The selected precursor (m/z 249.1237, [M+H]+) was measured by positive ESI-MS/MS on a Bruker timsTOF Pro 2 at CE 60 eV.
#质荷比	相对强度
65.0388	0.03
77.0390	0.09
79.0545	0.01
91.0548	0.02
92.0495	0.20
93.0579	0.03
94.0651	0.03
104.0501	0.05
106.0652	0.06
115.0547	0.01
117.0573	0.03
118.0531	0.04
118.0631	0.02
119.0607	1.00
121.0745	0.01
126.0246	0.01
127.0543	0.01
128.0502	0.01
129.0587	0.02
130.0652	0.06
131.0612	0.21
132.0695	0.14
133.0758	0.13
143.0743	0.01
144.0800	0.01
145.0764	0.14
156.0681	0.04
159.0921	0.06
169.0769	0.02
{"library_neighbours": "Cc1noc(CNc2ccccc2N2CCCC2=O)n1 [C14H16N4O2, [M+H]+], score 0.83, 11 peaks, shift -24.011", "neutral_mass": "248.1161", "formula": "C13H16N2O3", "smiles": "COCC(=O)Nc1ccccc1N1CCCC1=O", "name": "2-methoxy-N-[2-(2-oxopyrrolidin-1-yl)phenyl]acetamide"}
